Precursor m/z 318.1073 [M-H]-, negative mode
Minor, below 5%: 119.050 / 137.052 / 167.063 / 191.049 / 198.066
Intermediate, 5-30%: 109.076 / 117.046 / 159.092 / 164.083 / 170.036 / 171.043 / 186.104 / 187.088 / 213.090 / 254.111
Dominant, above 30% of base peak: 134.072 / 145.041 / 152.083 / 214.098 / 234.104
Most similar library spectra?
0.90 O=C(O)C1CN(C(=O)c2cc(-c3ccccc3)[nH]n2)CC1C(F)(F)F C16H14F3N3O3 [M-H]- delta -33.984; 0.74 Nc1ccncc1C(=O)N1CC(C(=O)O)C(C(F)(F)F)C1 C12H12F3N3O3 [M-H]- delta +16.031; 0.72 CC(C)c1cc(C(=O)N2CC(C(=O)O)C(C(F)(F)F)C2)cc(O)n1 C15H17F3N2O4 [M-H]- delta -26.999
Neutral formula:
C13H16F3N3O3
DBE:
6
Compound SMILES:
C1C(C(=O)O)C(C(F)(F)F)CN1C(=O)c1cc(C(C)C)[nH]n1
MS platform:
Bruker timsTOF Pro 2
CE:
40 eV
CCS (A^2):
169.2
